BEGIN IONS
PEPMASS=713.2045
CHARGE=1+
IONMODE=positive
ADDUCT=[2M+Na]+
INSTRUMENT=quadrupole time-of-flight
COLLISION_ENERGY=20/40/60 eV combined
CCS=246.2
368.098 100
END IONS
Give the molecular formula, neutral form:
C18H14F3N3O
Compute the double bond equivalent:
12
